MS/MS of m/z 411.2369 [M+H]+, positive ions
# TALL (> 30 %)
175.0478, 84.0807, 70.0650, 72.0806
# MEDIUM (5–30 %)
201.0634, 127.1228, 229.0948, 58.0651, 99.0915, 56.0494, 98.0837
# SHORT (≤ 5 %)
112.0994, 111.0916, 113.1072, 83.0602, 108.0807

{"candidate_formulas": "C21H29F3N4O (+0.7 ppm), C15H31FN6O6 (+1.7 ppm), C21H32F2N4S (-4.8 ppm); 36 CHNOPSFCl formulas within 5 ppm", "formula": "C21H29F3N4O", "rdbe": "8", "smiles": "CCN1CCN(CC#CCOC2CCN(c3cc(C(F)(F)F)ccn3)CC2)CC1", "instrument": "Orbitrap ID-X", "collision_energy": "NCE 60"}
